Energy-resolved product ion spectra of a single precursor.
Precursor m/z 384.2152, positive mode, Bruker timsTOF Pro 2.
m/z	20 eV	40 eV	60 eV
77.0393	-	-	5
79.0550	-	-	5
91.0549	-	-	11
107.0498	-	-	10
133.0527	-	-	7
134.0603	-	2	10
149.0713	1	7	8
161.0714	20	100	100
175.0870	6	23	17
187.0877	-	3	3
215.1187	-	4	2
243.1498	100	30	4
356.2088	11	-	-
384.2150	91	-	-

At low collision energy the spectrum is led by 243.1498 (C15H19N2O+); at high energy, 161.0714 (C9H9N2O+) takes over.
ADDUCT	[M+H]+
FRAGMENTS	243.1498 C15H19N2O+, 175.0870 C10H11N2O+, 161.0714 C9H9N2O+, 107.0498 C7H7O+, 91.0549 C7H7+
FORMULA	C19H25N7O2
SMILES	Cc1ccc2oc(N3CCC(C(C)NC(=O)CCn4cnnn4)CC3)nc2c1
